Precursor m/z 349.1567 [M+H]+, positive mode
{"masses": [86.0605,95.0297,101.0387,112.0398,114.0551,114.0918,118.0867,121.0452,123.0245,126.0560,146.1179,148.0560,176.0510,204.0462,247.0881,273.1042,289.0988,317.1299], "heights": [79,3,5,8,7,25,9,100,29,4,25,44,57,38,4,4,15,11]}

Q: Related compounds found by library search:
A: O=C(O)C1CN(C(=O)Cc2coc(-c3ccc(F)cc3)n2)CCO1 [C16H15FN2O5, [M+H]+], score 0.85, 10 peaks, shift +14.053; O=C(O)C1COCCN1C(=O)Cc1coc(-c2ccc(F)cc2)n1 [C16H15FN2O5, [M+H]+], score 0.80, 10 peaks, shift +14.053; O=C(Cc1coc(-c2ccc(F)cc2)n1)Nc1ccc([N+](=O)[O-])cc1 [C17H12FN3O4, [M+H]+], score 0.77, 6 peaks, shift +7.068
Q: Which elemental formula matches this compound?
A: C18H21FN2O4
Q: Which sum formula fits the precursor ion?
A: C18H22FN2O4+
Q: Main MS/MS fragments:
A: 204.0462 C11H7FNO2+, 176.0510 C10H7FNO+, 148.0560 C9H7FN+, 114.0918 C6H12NO+, 86.0605 C4H8NO+
Q: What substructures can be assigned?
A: amide, methoxy, benzene ring, morpholine, aryl fluoride
Q: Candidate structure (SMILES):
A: COCCC1COCCN1C(=O)Cc1coc(-c2ccc(F)cc2)n1
Q: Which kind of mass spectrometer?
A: Bruker timsTOF Pro 2
Q: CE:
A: 40 eV
Q: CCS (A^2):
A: 182.3
